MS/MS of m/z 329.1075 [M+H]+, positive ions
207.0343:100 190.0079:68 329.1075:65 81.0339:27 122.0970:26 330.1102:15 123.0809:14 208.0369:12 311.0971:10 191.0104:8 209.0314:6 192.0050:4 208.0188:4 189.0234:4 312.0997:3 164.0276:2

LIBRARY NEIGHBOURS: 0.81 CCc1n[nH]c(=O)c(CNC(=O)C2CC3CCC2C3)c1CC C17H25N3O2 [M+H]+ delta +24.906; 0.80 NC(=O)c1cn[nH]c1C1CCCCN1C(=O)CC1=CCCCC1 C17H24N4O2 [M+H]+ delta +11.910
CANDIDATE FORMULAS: C16H16N4O2S (+2.5 ppm), C12H16N4O7 (-5.1 ppm), C18H17ClN2O2 (+7.2 ppm); 75 CHNOPSFCl formulas within 10 ppm
FORMULA: C16H16N4O2S
PRECURSOR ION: C16H17N4O2S+
FRAGMENTS: 207.0343 C8H7N4OS+; 190.0079 C8H4N3OS+; 81.0339 C5H5O+
SMILES: CC(CCc1ccco1)NC(=O)c1csc(-c2ncccn2)n1
INSTRUMENT: Bruker timsTOF Pro 2
COLLISION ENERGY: 20 eV
CCS: 174.5
